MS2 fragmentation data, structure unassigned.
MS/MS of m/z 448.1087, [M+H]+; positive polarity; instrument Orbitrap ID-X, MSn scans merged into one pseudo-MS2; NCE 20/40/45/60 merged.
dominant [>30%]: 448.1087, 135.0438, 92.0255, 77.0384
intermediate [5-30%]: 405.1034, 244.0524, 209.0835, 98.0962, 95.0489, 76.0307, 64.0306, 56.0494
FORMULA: C21H22ClN3O4S
SMILES: COc1ccc(-c2nnc(-c3ccc(Cl)c(S(=O)(=O)N4CCC(C)CC4)c3)o2)cc1
NAME: 1-{2-CHLORO-5-[5-(4-METHOXYPHENYL)-1,3,4-OXADIAZOL-2-YL]BENZENESULFONYL}-4-METHYLPIPERIDINE
